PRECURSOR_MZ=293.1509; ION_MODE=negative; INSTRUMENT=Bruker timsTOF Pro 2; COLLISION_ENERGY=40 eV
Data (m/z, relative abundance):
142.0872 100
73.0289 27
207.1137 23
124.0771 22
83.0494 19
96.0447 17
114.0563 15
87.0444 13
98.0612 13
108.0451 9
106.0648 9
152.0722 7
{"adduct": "[M-H]-", "formula": "C15H22N2O4", "smiles": "Cc1noc(C)c1CCC(=O)N(CC(C)C(=O)O)C1CC1"}
